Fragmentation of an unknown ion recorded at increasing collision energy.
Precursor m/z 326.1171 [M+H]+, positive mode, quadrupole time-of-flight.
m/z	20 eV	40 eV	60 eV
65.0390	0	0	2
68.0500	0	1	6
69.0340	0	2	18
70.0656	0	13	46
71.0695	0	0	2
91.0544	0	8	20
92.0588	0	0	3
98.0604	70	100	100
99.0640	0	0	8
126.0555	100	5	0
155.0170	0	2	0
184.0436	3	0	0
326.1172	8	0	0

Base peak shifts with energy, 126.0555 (C6H8NO2+) first, then 98.0604 (C5H8NO+) at the top of the ramp.
fragments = 126.0555 C6H8NO2+, 98.0604 C5H8NO+, 91.0544 C7H7+, 70.0656 C4H8N+, 69.0340 C4H5O+
formula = C14H19N3O4S
smiles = CNS(=O)(=O)c1cccc(CNC(=O)CN2CCCC2=O)c1
